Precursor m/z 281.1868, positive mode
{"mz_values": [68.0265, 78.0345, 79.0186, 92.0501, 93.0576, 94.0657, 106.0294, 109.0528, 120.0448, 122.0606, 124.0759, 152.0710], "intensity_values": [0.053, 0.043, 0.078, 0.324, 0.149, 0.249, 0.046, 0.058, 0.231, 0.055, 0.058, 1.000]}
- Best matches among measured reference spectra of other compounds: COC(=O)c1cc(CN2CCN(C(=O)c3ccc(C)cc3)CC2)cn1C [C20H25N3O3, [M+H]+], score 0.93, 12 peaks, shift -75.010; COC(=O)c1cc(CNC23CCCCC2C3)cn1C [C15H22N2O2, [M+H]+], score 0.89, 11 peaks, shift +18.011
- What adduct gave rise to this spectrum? [M+H]+
- Formulas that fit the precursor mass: C8H24N8OS (+0.5 ppm), C15H24N2O3 (+3.0 ppm), C13H21FN6 (-5.9 ppm), C9H25N6O2P (+6.6 ppm), C12H28N2O3S (-9.1 ppm); 14 CHNOPSFCl formulas within 10 ppm
- Determine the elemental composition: C15H24N2O3
- Please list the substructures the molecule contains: ester; alcohol; methoxy; tertiary amine; pyrrolidine
- In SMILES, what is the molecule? CCC1(CO)CCCN1Cc1cc(C(=O)OC)n(C)c1
- MS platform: Bruker timsTOF Pro 2
- Energy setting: 60 eV
- CCS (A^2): 170.2
